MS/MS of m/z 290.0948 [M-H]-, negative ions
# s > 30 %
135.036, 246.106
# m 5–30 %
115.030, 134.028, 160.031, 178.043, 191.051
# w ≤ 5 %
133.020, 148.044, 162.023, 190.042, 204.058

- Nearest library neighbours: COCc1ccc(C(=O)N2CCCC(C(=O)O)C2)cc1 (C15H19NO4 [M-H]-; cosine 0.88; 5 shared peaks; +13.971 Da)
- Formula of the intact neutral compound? C14H14FN3O3
- Annotated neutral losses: CO2 (carbon dioxide) to 246.106
- RDBE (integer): 9
- Structure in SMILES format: O=C(O)C1CCCN(C(=O)c2cc(F)cc3[nH]cnc23)C1
- Identified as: 1-(6-fluoro-1H-1,3-benzodiazole-4-carbonyl)piperidine-3-carboxylic acid
- Instrument: Bruker timsTOF Pro 2
- Energy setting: 40 eV
- CCS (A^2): 161.7
